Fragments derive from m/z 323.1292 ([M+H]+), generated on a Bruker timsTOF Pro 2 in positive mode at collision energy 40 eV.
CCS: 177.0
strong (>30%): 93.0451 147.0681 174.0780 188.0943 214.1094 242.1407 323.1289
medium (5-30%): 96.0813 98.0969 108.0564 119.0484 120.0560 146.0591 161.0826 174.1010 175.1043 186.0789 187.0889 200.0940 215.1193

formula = C13H18N6O2S
smiles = NS(=O)(=O)CC1CCN(c2cncc(-n3cccn3)n2)CC1
